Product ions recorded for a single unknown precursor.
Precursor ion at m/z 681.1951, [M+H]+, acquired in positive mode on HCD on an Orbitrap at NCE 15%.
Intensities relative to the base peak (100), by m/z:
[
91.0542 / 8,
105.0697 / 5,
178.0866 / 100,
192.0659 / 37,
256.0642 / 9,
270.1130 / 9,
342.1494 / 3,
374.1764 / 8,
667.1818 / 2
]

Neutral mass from [M+H]+: 681.1951 - 1.0073 = 680.1878 Da.
Mass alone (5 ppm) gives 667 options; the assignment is C34H36N2O9S2, error +2.4 ppm, RDBE 18.
Candidate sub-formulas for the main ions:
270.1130 C16H16NO3+, loss of C18H21NO6S2
256.0642 C11H14NO4S+, loss of C23H23NO5S
178.0866 C10H12NO2+, loss of C24H25NO7S2
105.0697 C8H9+, loss of C26H28N2O9S2
91.0542 C7H7+, loss of C27H30N2O9S2; benzyl/tropylium
Structural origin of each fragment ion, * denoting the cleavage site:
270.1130 *N(*)c1ccc(OCc2ccc(C)cc2)c(C(=O)OC)c1
256.0642 *Cc1ccc(N(CC(=O)OC)S(C)(=O)=O)cc1
178.0866 *Cc1ccc(N(*)CC(=O)OC)cc1
105.0697 *Cc1ccc(C)cc1
The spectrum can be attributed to PTP1B-IN-2, C34H36N2O9S2, O(C)C(=O)c1cc(N(Cc2ccc(N(CC(=O)OC)S(C)(=O)=O)cc2)S(=O)(=O)Cc2ccccc2)ccc1OCc1ccc(C)cc1.
